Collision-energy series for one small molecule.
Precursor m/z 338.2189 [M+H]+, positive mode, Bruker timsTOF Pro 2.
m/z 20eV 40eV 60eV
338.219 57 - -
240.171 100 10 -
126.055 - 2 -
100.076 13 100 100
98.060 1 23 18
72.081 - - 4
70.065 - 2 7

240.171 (C12H22N3O2+) rules the low-energy spectrum, and 100.076 (C5H10NO+) rules the high-energy one.
- Determine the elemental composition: C16H27N5O3
- Best-matching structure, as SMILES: CCc1nnc(C(C)N2CCN(C(=O)CN3CCOCC3)CC2)o1
